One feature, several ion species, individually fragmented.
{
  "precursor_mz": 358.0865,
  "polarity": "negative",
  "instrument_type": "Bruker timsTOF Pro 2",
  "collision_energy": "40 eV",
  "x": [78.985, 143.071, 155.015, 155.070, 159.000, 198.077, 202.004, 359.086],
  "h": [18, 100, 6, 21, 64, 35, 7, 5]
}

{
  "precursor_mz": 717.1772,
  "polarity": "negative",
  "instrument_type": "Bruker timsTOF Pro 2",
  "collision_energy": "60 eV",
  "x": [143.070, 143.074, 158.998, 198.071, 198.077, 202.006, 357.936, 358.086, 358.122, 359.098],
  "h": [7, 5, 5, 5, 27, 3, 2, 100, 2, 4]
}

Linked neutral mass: 359.0938 from 358.0865 as [M-H]-, 359.0922 from 717.1772 as [2M-H]-
1. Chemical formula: C16H19ClFNO5
2. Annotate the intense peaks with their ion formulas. from the [2M-H]- precursor, 358.086 C16H18ClFNO5-, 198.077 C9H12NO4-, 143.070 C7H11O3-
3. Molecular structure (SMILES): C1COCCC1C(CNC(=O)c1c(F)cc(OC)cc1Cl)C(=O)O
